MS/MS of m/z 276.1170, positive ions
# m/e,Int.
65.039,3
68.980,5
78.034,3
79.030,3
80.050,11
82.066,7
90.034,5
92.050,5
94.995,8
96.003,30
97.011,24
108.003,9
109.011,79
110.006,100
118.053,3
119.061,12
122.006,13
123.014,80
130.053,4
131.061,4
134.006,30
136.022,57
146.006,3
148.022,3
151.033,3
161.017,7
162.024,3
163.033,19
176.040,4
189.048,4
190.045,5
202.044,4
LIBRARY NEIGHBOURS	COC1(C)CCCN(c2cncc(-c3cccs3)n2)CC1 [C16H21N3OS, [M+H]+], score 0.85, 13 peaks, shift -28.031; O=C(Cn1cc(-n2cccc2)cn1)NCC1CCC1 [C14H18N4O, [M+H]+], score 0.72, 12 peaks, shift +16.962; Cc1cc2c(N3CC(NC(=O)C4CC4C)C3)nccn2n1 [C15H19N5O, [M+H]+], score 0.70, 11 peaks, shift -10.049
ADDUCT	[M+H]+
NEUTRAL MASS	275.1092
CANDIDATE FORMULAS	C9H20F2NO4P (-0.3 ppm), C14H17N3OS (+1.8 ppm), C13H19ClFNO2 (+3.2 ppm); 26 CHNOPSFCl formulas within 10 ppm
FORMULA	C14H17N3OS
RDBE	8
NAME	2-(4-methoxypiperidin-1-yl)-6-(thiophen-2-yl)pyrazine
SMILES	COC1CCN(c2cncc(-c3cccs3)n2)CC1
INSTRUMENT	Bruker timsTOF Pro 2
COLLISION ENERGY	60 eV
CCS	166.7
